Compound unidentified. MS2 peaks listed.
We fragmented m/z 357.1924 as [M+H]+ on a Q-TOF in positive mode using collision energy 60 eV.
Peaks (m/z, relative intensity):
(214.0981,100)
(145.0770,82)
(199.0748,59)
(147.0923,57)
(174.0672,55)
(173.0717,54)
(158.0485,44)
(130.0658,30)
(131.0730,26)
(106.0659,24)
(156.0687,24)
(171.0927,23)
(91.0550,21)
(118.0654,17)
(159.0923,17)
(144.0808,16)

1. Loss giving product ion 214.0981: C7H13NO2
2. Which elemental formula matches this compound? C19H24N4O3
3. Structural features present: amide; benzene ring; pyrrolidine; pyrazole
4. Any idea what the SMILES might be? Cn1cc(C2CN(C(=O)CCOCc3ccccc3)CC2C(N)=O)cn1
